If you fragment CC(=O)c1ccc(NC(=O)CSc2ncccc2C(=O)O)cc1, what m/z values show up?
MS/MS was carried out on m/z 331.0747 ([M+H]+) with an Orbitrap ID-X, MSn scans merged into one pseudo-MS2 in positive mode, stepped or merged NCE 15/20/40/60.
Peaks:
mz,intensity,formula
68.9792,32,
82.9948,237,
110.0058,282,C5H4NS+
128.0163,216,C5H6NOS+
138.0006,999,C6H4NOS+
168.0113,600,C7H6NO2S+
196.0061,892,C8H6NO3S+
